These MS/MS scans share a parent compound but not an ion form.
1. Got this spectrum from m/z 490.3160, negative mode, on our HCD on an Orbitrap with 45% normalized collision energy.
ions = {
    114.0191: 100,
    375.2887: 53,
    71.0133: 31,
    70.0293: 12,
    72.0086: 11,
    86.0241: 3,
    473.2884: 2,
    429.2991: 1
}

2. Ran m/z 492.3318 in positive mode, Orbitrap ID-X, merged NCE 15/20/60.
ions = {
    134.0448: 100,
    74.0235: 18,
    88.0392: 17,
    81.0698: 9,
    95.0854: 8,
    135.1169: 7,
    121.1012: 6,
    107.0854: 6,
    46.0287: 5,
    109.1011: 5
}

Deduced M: 491.3233 from 490.3160 as [M-H]-; 491.3245 from 492.3318 as [M+H]+.
Formula	C28H45NO6
Fragments	from the [M+H]+ precursor, 134.0448 C4H8NO4+, 95.0854 C7H11+, 88.0392 C3H6NO2+, 81.0698 C6H9+, 74.0235 C2H4NO2+
Smiles	CC(CCC(=O)O)C1CCC2C3CCC4CC(OC(=O)C(N)CC(=O)O)CCC4(C)C3CCC12C
Name	alpha-2,3-sialyltransferase-IN-1
